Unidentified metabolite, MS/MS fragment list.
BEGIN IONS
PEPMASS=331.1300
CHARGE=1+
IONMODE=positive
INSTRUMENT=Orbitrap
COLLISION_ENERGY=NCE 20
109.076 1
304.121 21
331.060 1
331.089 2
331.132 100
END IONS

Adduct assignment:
[M+H]+
Neutral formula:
C18H14N6O
What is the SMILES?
O=C(Nc1ccc(-n2ccnc2)cc1)c1ccc(-n2cnnc2)cc1
